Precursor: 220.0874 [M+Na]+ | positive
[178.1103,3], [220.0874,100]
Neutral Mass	197.0987
Formula	C9H15N3S
Instrument	Orbitrap ID-X
Collision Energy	20% (normalized)
